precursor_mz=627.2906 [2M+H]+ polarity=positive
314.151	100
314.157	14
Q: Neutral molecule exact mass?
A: 313.1426
Q: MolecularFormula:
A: C17H19N3O3
Q: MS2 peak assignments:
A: 314.151 C17H20N3O3+
Q: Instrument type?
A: Bruker timsTOF Pro 2
Q: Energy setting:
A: 20 eV
Q: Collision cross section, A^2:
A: 263.9
